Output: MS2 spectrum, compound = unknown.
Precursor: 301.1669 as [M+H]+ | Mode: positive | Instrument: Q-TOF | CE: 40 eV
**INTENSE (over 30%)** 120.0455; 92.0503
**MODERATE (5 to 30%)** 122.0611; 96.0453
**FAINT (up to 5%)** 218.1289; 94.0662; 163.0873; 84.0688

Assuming [M+H]+, subtracting the adduct gives 301.1669 - 1.0073 = 300.1596 Da for the neutral.
Candidates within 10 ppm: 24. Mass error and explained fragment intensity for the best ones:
C9H20N10S +1.0 ppm, 100%
C14H25N2O3P -2.2 ppm, 100%
C16H20N4O2 +3.3 ppm, 100%
NOTE: C16H20N4O2 and C9H20N10S tie on coverage -> reporting C16H20N4O2 (+3.3 ppm, RDBE 9)
Annotated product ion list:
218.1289 C12H16N3O+, loss of C4H5NO
122.0611 C7H8NO+, loss of C9H13N3O
120.0455 C7H6NO+, loss of C9H15N3O
96.0453 C5H6NO+, loss of C11H15N3O
92.0503 C6H6N+, loss of C10H15N3O2
Spectrum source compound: Cc1cc(CN2CCN(C(=O)c3cccnc3C)CC2)on1, C16H20N4O2.
